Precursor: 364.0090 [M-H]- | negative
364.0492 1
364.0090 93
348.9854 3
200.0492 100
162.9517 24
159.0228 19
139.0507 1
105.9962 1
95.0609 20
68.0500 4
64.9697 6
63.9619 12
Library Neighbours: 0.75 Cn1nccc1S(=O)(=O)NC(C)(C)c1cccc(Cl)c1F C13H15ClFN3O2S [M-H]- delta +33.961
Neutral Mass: 365.0168
Candidate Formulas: C9H4ClF4N9O (-0.2 ppm), C13H7F4NO7 (+1.1 ppm), C13H14Cl2FN3O2S (-1.4 ppm), C7H8F5N7OS2 (+3.0 ppm), C13H10F3NO6S (-5.0 ppm); 74 CHNOPSFCl formulas within 5 ppm
Formula: C13H14Cl2FN3O2S
Smiles: Cc1cnn(C)c1S(=O)(=O)NC(C)c1cc(F)c(Cl)cc1Cl
Instrument: Orbitrap ID-X
Collision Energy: stepped or merged NCE 20/30/60
